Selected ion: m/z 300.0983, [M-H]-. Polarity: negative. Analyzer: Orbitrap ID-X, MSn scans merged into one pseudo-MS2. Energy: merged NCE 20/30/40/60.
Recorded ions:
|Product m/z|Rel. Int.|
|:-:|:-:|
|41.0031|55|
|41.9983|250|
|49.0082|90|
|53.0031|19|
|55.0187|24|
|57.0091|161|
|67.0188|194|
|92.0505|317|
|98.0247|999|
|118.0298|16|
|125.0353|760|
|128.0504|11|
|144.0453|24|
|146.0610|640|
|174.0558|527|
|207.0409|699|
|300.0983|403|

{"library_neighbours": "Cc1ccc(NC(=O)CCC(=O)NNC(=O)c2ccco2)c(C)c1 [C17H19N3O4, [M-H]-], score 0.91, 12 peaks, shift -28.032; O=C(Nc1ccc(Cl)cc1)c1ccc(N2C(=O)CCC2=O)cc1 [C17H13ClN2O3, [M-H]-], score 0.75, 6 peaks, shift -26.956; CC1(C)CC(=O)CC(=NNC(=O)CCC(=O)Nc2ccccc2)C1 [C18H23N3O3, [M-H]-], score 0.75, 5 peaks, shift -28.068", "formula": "C15H15N3O4", "smiles": "O=C(CCC(=O)Nc1ccccc1)NNC(=O)c1ccco1"}
